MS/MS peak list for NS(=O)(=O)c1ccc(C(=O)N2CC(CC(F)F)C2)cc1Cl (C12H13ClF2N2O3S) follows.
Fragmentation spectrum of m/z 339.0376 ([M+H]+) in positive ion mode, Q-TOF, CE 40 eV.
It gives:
strong (>30%): 154.990 217.968
medium (5-30%): 126.995 154.006 168.022 172.946
weak (<5%): 108.985 166.005
CCS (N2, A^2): 177.0
